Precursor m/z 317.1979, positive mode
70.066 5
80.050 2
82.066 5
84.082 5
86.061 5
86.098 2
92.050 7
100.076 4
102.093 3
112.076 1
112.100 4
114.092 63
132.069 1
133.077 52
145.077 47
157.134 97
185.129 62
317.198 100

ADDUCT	[M+H]+
NEUTRAL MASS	316.1899
CANDIDATE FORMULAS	C9H26ClFN8O (+1.3 ppm), C17H24N4O2 (+2.2 ppm), C15H29N2O3P (-3.0 ppm), C15H23F3N4 (+9.9 ppm); 18 CHNOPSFCl formulas within 10 ppm
FORMULA	C17H24N4O2
FRAGMENTS	185.129 C9H17N2O2+, 157.134 C8H17N2O+, 145.077 C9H9N2+, 133.077 C8H9N2+, 114.092 C6H12NO+
GROUPS	lactam, methoxy, tertiary amine, pyridine, imidazole
SMILES	COCCN1CCCN(Cc2cnc3ccc(C)cn23)CC1=O
INSTRUMENT	Bruker timsTOF Pro 2
COLLISION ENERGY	stepped 20/40/60 eV
CCS	173.3
